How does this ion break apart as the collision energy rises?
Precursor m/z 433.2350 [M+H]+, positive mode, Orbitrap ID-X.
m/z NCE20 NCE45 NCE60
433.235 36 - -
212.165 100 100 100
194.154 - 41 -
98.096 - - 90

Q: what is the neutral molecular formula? C23H32N2O6
Structural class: Benzisoxazoles
2D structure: OC1(CN2CCC(COc3noc4cccc(OC5CCOC5)c34)CC2)CCOCC1
